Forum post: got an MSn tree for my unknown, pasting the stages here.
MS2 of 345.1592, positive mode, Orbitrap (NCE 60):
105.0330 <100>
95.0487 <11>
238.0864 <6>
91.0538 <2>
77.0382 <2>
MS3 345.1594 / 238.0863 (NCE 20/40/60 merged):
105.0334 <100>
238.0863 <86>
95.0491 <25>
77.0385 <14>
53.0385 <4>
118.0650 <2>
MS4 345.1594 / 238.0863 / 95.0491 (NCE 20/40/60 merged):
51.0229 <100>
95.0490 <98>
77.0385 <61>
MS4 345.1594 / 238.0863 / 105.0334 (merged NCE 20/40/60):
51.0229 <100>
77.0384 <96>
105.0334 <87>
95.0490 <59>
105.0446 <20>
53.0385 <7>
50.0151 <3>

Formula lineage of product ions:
C22H21N2O2+, minus C7H9N gives C15H12NO2+, minus C8H7NO gives C7H5O+
- Fragmented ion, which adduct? [M+H]+
- Suggest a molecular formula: C22H20N2O2
- Connectivity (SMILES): CN(C(=O)c1ccccc1)c1ccccc1C(=O)NCc1ccccc1
- Assigned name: 2-[benzoyl(methyl)amino]-N-benzylbenzamide
